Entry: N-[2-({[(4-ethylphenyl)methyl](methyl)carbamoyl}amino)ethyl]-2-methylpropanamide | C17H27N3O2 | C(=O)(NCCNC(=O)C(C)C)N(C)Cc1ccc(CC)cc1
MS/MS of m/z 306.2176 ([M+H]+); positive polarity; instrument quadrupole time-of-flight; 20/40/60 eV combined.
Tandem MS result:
Ion m/z|height
77.039|3
79.054|2
87.055|13
91.054|28
103.054|5
104.062|8
114.092|4
117.070|9
119.086|100
150.128|14
157.098|7
249.196|4
Collision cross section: 180.7
